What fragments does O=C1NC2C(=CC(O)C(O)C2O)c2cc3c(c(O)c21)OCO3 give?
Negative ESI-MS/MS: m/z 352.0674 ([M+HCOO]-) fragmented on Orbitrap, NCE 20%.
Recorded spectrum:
246.040,0.13  270.040,0.11  288.050,0.26  306.061,1.00
